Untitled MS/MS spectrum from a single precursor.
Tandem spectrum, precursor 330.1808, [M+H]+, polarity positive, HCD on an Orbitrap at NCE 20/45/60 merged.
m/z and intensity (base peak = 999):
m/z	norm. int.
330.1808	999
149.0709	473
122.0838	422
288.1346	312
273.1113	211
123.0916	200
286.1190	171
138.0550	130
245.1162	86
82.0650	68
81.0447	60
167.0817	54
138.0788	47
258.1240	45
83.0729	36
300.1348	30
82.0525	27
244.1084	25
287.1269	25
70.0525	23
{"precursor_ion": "C18H24N3O3+", "fragments": "288.1346 C15H18N3O3+; 286.1190 C15H16N3O3+; 273.1113 C14H15N3O3+; 149.0709 C8H9N2O+; 138.0550 C7H8NO2+; 123.0916 C7H11N2+; 122.0838 C7H10N2+; 81.0447 C4H5N2+", "neutral_losses": "C3H6 (propene) to 288.1346", "formula": "C18H23N3O3", "rdbe": "9", "groups": "amide, methoxy, benzene ring, imidazole", "smiles": "COc1ccc(NC(=O)c2cnc3n2CCCC3)cc1OC(C)C"}
